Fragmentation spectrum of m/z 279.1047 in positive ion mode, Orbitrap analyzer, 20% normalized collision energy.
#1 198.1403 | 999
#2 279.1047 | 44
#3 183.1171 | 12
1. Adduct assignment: [M+H]+
2. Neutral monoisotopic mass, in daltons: 278.0977
3. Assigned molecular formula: C15H18O3S
4. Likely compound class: Prenol lipids / Sesquiterpenoids
5. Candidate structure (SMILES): S(=O)(=O)(O)c1cc(C)c2cc(C(C)C)ccc(C)c1-2
6. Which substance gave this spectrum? Gualenic acid
